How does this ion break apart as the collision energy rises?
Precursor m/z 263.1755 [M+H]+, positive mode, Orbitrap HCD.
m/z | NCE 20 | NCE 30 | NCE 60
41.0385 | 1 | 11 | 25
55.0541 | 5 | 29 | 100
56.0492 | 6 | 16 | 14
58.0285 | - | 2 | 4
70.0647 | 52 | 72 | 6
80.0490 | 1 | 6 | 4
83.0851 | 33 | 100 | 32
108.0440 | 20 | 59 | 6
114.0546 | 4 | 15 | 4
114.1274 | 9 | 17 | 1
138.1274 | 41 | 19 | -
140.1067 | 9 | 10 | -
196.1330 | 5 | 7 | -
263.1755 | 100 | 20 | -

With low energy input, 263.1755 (C15H23N2O2+) is the prominent product ion; with high energy input, 55.0541 (C4H7+) is.
1. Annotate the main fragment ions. 138.1274 C9H16N+, 114.1274 C7H16N+, 108.0440 C6H6NO+, 83.0851 C6H11+, 70.0647 C4H8N+, 56.0492 C3H6N+, 55.0541 C4H7+, 41.0385 C3H5+
2. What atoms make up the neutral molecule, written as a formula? C15H22N2O2
3. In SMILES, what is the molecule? c1c(C2CC2)noc1CC(=O)N(C)CC1CCCC1
